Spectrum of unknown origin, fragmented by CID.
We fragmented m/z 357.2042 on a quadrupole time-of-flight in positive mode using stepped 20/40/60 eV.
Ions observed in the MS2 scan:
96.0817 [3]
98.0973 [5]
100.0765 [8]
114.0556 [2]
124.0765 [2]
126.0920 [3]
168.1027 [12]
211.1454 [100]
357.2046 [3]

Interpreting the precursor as [M+H]+ gives M = 357.2042 - 1.0073, i.e. 356.1969 Da.
Accurate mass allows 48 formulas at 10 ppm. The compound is C18H24N6O2 (+2.4 ppm, 10 rings plus double bonds).
Sub-formulas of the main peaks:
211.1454 C11H19N2O2+, loss of C7H6N4
168.1027 C9H14NO2+, loss of C9H11N5
126.0920 C7H12NO+, loss of C11H13N5O
100.0765 C5H10NO+, loss of C13H15N5O; methylene-morpholinium
98.0973 C6H12N+, loss of C12H13N5O2
Explained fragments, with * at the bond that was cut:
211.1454 *CN1CCCC(C(=O)N2CCOCC2)C1
126.0920 *CN1CCCC(C(*)=O)C1
98.0973 *CN1CCCC(*)C1
Confirmed: O=C(C1CCCN(Cc2nnnn2-c2ccccc2)C1)N1CCOCC1 (C18H24N6O2).
